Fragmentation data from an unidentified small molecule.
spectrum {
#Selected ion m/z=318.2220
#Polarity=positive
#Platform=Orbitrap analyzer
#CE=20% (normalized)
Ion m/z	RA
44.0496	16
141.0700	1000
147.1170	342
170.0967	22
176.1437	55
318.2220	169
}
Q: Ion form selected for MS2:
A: [M+H]+
Q: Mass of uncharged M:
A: 317.2143
Q: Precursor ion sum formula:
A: C23H28N+
Q: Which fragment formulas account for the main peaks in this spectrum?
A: 176.1437 C12H18N+; 147.1170 C11H15+; 141.0700 C11H9+
Q: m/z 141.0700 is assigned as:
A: C11H9+
Q: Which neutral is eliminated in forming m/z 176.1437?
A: C11H10
Q: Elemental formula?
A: C23H27N
Q: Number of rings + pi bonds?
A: 11
Q: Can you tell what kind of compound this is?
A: Naphthalenes
Q: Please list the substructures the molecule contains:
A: tertiary amine; benzene ring
Q: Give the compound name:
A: butenafine
Q: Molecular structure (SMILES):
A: CN(Cc1ccc(C(C)(C)C)cc1)Cc1cccc2ccccc12
